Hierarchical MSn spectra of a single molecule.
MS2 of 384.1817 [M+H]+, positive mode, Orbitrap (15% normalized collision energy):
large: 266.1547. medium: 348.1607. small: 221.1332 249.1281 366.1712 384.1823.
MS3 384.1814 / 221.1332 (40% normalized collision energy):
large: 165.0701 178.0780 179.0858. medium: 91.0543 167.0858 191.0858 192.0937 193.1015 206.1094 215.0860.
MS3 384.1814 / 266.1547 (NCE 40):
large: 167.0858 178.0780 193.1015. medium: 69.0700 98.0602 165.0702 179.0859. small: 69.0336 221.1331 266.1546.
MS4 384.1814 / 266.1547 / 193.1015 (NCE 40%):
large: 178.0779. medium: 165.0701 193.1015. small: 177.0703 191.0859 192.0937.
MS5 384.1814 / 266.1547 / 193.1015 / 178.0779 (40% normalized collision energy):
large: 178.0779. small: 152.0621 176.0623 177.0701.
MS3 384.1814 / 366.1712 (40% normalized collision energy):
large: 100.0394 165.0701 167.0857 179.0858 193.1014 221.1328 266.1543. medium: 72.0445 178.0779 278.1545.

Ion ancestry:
C22H26NO5+, minus C5H9NO5 gives C17H17+
C22H26NO5+, minus C4H6O4 gives C18H20NO+, minus C3H7NO gives C15H13+, minus CH3 gives C14H10+
C22H26NO5+, minus H2O gives C22H24NO4+
1. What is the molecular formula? C22H25NO5
2. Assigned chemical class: Benzene and substituted derivatives / Biphenyls and derivatives
3. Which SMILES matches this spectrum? CC(CC(Cc1ccc(-c2ccccc2)cc1)NC(=O)CCC(=O)O)C(=O)O
4. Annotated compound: Sacubitrilat
